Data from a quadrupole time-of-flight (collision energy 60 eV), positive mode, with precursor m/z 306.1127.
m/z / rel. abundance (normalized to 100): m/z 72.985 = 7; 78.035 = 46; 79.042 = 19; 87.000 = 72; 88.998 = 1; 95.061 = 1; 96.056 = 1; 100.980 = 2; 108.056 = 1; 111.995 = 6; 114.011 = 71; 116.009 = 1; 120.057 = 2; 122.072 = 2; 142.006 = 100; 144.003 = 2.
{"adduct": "[M+H]+", "formula": "C14H16ClN5O", "smiles": "Cn1cc(Cl)cc1C(=O)N1CCN(c2cccnn2)CC1"}
